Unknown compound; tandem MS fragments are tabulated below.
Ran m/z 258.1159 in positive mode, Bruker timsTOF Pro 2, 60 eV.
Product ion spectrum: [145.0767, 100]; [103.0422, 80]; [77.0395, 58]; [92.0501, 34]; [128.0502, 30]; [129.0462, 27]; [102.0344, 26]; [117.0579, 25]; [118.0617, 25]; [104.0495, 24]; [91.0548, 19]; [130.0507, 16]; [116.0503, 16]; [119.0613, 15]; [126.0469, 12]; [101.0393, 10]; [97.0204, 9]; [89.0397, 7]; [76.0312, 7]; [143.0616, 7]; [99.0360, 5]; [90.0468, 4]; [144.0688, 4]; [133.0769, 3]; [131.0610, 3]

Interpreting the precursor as [M+H]+ gives M = 258.1159 - 1.0073, i.e. 257.1086 Da.
At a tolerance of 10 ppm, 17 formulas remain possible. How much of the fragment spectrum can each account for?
C10H13F2N5O -0.8 ppm, 96%
C13H12FN5 +3.7 ppm, 96%
C6H20N5O2PS +4.2 ppm, 77%
C10H16FN5S -9.4 ppm, 84%
Tied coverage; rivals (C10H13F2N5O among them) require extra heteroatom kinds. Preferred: C13H12FN5, +3.7 ppm, RDBE 10.
Consistent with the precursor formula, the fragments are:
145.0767 C9H9N2+, loss of C4H4FN3
129.0462 C8H5N2+, loss of C5H8FN3
128.0502 C9H6N+, loss of C4H7FN4
119.0613 C7H7N2+, loss of C6H6FN3
116.0503 C8H6N+, loss of C5H7FN4
102.0344 C7H4N+, loss of C6H9FN4
77.0395 C6H5+, loss of C7H8FN5; phenyl
Conclusion: 5-fluoro-N-[(1-methyl-1H-1,3-benzodiazol-2-yl)methyl]pyrimidin-2-amine, C13H12FN5, Cn1c(CNc2ncc(F)cn2)nc2ccccc21.
